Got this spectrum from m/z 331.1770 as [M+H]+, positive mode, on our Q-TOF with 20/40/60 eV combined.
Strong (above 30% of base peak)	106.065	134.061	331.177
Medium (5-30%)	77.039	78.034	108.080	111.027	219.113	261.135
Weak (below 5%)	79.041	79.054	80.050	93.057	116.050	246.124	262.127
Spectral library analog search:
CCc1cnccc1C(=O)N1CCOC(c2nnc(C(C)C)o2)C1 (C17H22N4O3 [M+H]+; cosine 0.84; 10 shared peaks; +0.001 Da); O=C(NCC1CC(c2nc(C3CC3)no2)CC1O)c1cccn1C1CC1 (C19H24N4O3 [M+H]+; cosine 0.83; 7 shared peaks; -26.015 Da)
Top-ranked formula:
C17H22N4O3
Predicted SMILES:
CCc1cnccc1C(=O)N1CCOC(c2noc(C(C)C)n2)C1
